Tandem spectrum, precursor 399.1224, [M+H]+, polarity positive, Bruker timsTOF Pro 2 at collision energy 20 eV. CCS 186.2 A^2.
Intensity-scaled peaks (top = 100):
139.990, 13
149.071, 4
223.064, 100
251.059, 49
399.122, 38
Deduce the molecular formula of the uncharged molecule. C20H19ClN4O3. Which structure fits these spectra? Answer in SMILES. COc1ccccc1-c1noc(C2CCN(C(=O)c3cncc(Cl)c3)CC2)n1.
